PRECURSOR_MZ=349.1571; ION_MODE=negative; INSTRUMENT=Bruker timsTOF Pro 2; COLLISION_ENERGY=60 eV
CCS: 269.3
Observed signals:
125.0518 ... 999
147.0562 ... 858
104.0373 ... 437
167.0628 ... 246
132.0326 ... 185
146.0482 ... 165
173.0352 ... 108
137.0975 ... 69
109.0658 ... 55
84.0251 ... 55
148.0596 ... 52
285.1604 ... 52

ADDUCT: [M-H]-
FORMULA: C18H23FN2O4
SMILES: CC(=O)Nc1cc(NC(=O)CC2(CC(=O)O)CCCCC2)ccc1F
NAME: 2-(1-{[(3-acetamido-4-fluorophenyl)carbamoyl]methyl}cyclohexyl)acetic acid
